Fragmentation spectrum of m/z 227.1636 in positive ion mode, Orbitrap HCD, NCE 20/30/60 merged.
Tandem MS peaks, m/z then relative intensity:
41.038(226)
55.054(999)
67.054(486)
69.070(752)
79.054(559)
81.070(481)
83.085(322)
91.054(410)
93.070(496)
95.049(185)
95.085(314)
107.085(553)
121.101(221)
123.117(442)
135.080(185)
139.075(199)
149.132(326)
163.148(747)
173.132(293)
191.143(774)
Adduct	[M+H]+
Formula	C13H22O3
Name	(2S)-2-[(6S)-7-hydroxy-6-methyloctyl]-2H-furan-5-one
Smiles	CC(O)C(C)CCCCCC1C=CC(=O)O1
Main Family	Streptomycetaceae
